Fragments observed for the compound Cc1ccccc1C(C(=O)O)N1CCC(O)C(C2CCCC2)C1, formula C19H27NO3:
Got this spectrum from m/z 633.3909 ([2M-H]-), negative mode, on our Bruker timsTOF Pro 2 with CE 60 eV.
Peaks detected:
137.0969 : 100 C9H13O-;
272.2022 : 65 C18H26NO-;
111.0813 : 21 C7H11O-;
270.1862 : 16 C18H24NO-;
91.0558 : 6 C7H7-;
214.1587 : 4 C15H20N-;
216.1750 : 3 C15H22N-;
132.0807 : 2 C9H10N-
CCS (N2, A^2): 254.0
